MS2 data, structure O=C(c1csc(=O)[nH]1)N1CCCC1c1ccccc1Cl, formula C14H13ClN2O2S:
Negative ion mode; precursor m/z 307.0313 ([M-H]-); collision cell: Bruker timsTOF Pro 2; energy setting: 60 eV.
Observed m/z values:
70.9833;100 [C2HNS-]
97.9712;32 [C3NOS-]
83.9675;15
69.9760;11 [C2NS-]
111.0015;10 [C4H3N2S-]
99.9857;10 [C3H2NOS-]
124.9802;9
140.9787;7
